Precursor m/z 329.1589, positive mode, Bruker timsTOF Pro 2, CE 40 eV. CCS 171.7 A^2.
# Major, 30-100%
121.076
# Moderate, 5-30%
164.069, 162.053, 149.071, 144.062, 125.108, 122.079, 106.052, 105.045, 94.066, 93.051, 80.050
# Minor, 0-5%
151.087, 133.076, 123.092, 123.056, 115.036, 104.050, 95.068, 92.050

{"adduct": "[M+H]+", "formula": "C15H19F3N4O", "smiles": "Cn1ncc(C2CC2)c1C(=O)NCC12CNCC1(C(F)(F)F)C2"}
